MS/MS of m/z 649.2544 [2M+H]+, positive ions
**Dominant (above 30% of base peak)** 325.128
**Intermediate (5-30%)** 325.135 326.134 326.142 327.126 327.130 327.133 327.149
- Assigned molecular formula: C16H21ClN2O3
- Calc. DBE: 7
- Which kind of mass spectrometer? Bruker timsTOF Pro 2
- CE: 20 eV
